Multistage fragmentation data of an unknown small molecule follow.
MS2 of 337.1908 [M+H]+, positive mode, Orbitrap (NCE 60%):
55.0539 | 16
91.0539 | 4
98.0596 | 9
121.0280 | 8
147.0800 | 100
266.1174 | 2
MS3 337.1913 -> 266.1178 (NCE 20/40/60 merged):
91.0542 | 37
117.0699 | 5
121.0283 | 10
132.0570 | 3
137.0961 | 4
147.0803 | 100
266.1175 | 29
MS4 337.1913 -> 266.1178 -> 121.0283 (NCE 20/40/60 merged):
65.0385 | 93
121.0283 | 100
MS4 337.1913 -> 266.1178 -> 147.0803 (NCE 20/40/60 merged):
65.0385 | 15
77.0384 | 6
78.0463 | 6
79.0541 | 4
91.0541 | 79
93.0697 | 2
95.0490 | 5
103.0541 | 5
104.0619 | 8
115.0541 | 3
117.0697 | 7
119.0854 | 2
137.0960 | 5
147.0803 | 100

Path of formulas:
C21H25N2O2+ -(C4H9N)-> C17H16NO2+ -(C7H5NO)-> C10H11O+
- Molecular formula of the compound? C21H24N2O2
- Structure, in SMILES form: CC(C)c1ccc(C(=O)Nc2ccc(C(=O)N3CCCC3)cc2)cc1
